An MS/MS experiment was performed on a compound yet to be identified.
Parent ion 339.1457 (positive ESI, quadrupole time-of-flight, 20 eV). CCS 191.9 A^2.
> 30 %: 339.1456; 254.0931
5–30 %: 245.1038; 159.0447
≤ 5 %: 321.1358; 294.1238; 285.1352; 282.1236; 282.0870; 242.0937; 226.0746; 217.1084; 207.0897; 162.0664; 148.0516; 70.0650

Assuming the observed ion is [M+H]+, M is 339.1457 - 1.0073 = 338.1384 Da.
54 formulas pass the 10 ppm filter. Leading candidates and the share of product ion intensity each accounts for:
C11H18N10OS -0.5 ppm, 100%
C18H18N4O3 +1.6 ppm, 100%
C13H19ClN8O +4.1 ppm, 100%
C12H19N8O2P +4.6 ppm, 100%
C11H15FN10O2 +6.1 ppm, 100%
Tie-break: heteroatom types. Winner C18H18N4O3 (+1.6 ppm, RDBE 12); runner-up C11H18N10OS needs more element kinds.
Major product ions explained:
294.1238 C17H16N3O2+, loss of formamide (or NH3 + CO) (CH3NO)
254.0931 C14H12N3O2+, loss of C4H7NO
245.1038 C12H13N4O2+, loss of C6H6O
159.0447 C10H7O2+, loss of C8H12N4O
70.0650 C4H8N+, loss of C14H11N3O3
Fragment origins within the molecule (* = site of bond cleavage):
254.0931 *Cn1cc(NC(=O)C2=Cc3ccccc3OC2)cn1
245.1038 *C=C(C*)C(=O)Nc1cnn(CC(=O)NC2CC2)c1
159.0447 *C(=O)C1=Cc2ccccc2OC1
Everything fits O=C(Cn1cc(NC(=O)C2=Cc3ccccc3OC2)cn1)NC1CC1, a C18H18N4O3 molecule.
Similar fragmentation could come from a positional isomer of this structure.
